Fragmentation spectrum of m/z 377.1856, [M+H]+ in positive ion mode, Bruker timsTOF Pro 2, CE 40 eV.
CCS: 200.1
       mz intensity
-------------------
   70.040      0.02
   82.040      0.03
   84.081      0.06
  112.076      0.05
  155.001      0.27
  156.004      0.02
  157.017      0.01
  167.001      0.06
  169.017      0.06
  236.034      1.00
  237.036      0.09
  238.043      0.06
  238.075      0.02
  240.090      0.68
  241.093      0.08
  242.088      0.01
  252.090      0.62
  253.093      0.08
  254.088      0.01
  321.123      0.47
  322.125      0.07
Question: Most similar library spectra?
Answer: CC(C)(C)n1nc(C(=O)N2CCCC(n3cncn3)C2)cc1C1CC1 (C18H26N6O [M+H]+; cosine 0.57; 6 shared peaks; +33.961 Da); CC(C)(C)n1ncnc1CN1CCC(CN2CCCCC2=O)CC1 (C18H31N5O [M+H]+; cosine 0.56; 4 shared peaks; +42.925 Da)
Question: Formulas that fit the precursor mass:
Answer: C18H25ClN6O (+1.3 ppm), C13H30FN2O7P (+2.3 ppm), C16H29FN4OS2 (+4.4 ppm), C13H25FN8O2S (-5.8 ppm), C20H34Cl2S (+6.6 ppm); 80 CHNOPSFCl formulas within 10 ppm
Question: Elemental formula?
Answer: C18H25ClN6O
Question: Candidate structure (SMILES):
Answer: CC(C)(C)n1ncnc1CNc1ncc(C(=O)N2CCCCC2)cc1Cl
Question: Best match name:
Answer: N-[(1-tert-butyl-1H-1,2,4-triazol-5-yl)methyl]-3-chloro-5-(piperidine-1-carbonyl)pyridin-2-amine
